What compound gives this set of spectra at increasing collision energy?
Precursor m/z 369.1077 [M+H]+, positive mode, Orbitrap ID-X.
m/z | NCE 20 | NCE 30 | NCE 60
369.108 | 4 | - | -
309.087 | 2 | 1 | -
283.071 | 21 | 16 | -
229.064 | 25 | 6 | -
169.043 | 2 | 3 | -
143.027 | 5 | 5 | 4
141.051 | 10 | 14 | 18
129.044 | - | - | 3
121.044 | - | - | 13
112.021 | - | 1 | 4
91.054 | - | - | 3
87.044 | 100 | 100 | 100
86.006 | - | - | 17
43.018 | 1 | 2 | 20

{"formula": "C17H18F2N2O3S", "smiles": "N(C)(C(=O)c1cnc(C2(C)OCCO2)s1)C(C)c1cc(F)ccc1F"}
